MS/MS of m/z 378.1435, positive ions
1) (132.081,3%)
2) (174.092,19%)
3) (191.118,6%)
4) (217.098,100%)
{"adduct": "[M+H]+", "formula": "C19H18F3N3O2", "smiles": "N(C(C)=O)c1cccc2c1CCN(C(=O)Nc1ccc(C(F)(F)F)cc1)C2", "instrument": "Bruker timsTOF Pro 2", "collision_energy": "20 eV", "ccs": "187.0"}
